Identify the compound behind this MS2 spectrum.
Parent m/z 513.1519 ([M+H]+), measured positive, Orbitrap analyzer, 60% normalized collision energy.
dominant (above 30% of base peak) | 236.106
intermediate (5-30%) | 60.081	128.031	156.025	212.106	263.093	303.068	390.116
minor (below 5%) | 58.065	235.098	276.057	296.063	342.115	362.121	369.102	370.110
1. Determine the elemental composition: C24H22F2N6O3S
2. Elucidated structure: CCN(C)S(=O)(=O)Nc1ccc(F)c(C(=O)c2c[nH]c3ncc(-c4cnc(C5CC5)nc4)cc23)c1F
